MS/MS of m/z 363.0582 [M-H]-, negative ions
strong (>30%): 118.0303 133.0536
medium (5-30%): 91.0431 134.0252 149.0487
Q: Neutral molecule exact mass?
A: 364.0648
Q: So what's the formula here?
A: C17H17ClN2O3S
Q: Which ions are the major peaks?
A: 118.0303 C7H4NO-; 91.0431 C6H5N-
Q: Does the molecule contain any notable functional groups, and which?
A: amide; sulfonamide; benzene ring; aryl chloride
Q: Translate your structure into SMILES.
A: CC(=O)Nc1ccc(S(=O)(=O)N2CCC2c2ccc(Cl)cc2)cc1
Q: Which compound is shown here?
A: N-(4-{[2-(4-chlorophenyl)azetidin-1-yl]sulfonyl}phenyl)acetamide
Q: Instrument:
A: Bruker timsTOF Pro 2
Q: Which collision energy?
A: 60 eV
Q: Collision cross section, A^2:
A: 186.8
